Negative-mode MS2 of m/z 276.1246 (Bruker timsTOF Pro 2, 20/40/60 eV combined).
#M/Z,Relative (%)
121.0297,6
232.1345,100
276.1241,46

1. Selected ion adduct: [M-H]-
2. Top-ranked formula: C15H19NO4
3. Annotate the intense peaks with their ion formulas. 232.1345 C14H18NO2-, 121.0297 C7H5O2-
4. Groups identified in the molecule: carboxylic acid; amide; benzene ring; morpholine
5. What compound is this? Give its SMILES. CC1CN(C(=O)c2ccc(C(=O)O)cc2)CC(C)(C)O1
6. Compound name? 4-(2,2,6-trimethylmorpholine-4-carbonyl)benzoic acid
